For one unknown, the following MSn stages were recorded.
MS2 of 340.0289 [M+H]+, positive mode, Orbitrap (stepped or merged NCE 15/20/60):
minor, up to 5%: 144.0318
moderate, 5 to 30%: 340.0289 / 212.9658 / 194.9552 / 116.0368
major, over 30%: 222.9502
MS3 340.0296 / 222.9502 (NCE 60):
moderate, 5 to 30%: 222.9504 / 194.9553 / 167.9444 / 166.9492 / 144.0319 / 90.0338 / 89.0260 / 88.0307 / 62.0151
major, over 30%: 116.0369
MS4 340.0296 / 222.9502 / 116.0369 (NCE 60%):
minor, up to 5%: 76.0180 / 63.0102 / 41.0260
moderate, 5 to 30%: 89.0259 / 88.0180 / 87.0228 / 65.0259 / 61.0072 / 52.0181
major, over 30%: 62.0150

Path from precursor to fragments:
C13H15BrN3O3+, minus C5H11NO2 gives C8H4BrN2O+, minus CBrO gives C7H4N2+
Q: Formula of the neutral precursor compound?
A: C13H14BrN3O3
Q: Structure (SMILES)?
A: O=C(NCC1COCCO1)c1cnn2cccc(Br)c12
